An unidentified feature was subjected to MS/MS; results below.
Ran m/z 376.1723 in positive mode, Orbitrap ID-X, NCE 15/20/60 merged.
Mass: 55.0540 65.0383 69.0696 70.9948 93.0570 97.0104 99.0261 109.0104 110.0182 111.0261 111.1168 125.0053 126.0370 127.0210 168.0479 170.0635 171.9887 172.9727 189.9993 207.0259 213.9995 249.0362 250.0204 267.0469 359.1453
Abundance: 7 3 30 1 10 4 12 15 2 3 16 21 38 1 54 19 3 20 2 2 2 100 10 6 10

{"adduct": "[M+NH4]+", "precursor_ion": "C16H30N3O3S2+", "formula": "C16H26N2O3S2", "groups": "amide; sulfonamide; thiophene; long alkyl chain", "smiles": "CC(=O)NCCc1ccc(S(=O)(=O)NC2CCCCCCC2)s1"}
